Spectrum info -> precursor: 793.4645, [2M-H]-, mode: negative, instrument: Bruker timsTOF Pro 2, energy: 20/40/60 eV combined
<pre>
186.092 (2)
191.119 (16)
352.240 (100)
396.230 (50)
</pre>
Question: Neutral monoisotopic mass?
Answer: 397.2365
Question: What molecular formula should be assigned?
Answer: C23H31N3O3
Question: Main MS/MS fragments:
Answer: 396.230 C23H30N3O3-, 352.240 C22H30N3O-, 191.119 C11H15N2O-
Question: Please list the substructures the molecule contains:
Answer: carboxylic acid, amide, benzene ring, piperidine, pyrazole
Question: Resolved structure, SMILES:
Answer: c1(C)c(CC(=O)N2CCC(C(=O)O)(c3ccccc3)CC2)c(C)nn1CC(C)C
